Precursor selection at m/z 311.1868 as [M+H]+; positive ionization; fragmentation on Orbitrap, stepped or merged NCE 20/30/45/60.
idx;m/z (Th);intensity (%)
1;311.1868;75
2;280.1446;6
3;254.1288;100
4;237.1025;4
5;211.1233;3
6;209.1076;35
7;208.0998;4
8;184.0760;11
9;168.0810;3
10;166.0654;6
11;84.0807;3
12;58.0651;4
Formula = C18H22N4O
Smiles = Cc1ccccc1-c1cc(N2CCN(C)CC2)ncc1C(N)=O
